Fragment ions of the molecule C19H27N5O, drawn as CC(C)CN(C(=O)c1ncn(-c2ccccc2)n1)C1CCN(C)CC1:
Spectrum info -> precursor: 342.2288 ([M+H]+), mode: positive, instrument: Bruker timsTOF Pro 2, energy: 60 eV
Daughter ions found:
# Strong (> 30 %)
98.0970, 172.0516
# Medium (5–30 %)
70.0658, 96.0810, 83.0732
# Weak (≤ 5 %)
82.0650
Ion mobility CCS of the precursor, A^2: 187.9
